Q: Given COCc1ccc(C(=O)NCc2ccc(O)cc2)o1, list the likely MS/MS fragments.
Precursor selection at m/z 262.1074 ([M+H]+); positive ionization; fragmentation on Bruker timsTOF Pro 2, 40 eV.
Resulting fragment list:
| m/z | rel. int. |
|---|---|
| 77.039 | 9 |
| 79.019 | 6 |
| 79.056 | 2 |
| 96.045 | 8 |
| 107.050 | 100 |
| 111.045 | 5 |
| 124.040 | 23 |
| 139.039 | 9 |
